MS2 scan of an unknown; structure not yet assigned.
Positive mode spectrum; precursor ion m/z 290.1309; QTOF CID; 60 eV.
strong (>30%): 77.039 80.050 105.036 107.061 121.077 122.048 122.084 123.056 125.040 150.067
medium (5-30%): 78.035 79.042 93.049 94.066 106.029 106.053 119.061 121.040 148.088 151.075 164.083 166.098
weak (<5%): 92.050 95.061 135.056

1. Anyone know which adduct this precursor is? [M+H]+
2. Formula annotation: C15H16FN3O2
3. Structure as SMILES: CN(C)c1cc(C(=O)NCc2ccc(O)c(F)c2)ccn1
